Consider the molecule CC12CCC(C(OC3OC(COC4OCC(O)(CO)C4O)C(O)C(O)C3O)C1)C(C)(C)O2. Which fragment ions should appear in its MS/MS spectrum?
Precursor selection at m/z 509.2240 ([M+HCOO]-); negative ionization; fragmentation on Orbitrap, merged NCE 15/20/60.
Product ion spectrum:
59.013 50 C2H3O2-
71.013 46 C3H3O2-
73.029 20 C3H5O2-
83.013 7 C4H3O2-
85.029 20 C4H5O2-
89.024 20 C3H5O3-
99.008 9 C4H3O3-
101.024 41 C4H5O3-
113.024 19 C5H5O3-
161.045 5 C6H9O5-
331.174 5 C16H27O7-
463.216 100 C21H35O11-
